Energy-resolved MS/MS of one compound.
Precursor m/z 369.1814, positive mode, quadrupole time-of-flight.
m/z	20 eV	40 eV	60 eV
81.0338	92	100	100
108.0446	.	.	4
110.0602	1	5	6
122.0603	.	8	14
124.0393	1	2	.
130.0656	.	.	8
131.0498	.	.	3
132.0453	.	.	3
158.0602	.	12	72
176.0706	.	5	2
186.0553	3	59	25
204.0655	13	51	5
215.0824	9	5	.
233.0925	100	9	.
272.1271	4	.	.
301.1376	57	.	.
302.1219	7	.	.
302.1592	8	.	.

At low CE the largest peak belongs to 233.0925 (C12H13N2O3+); by high CE, 81.0338 (C5H5O+) is largest.
In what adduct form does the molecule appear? [M+H]+. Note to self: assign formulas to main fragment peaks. 233.0925 C12H13N2O3+, 204.0655 C11H10NO3+, 186.0553 C11H8NO2+, 158.0602 C10H8NO+, 122.0603 C7H8NO+, 81.0338 C5H5O+. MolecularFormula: C21H24N2O4. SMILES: O=C(Nc1ccccc1OC1CCCC1)C1CC(=O)N(Cc2ccco2)C1.
